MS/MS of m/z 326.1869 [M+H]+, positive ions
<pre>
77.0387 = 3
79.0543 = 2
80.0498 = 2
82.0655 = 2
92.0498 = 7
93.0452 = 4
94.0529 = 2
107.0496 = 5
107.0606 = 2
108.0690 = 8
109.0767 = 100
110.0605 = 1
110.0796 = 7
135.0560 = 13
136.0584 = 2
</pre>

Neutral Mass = 325.1790
Candidate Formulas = C12H23N9S (-0.3 ppm), C19H23N3O2 (+1.8 ppm), C11H28ClN7S (-5.9 ppm), C12H20FN9O (+6.6 ppm); 26 CHNOPSFCl formulas within 10 ppm
Formula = C19H23N3O2
Diagnostic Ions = 77.0387 = phenyl
Smiles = N(C(=O)NCc1ccccc1OC1CCCC1)c1ccncc1C
Instrument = Bruker timsTOF Pro 2
Collision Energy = 60 eV
Ccs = 184.4
